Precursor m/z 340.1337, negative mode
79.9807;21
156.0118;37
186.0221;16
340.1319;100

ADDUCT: [M-H]-
FORMULA: C15H23N3O4S
FRAGMENTS: 156.0118 C6H6NO2S-, 79.9807 H2NO2S-
SMILES: CCN1CCCC1CNC(=O)c1cc(S(N)(=O)=O)ccc1OC
NAME: Levosulpiride
INSTRUMENT: Orbitrap ID-X
COLLISION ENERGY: 20% (normalized)
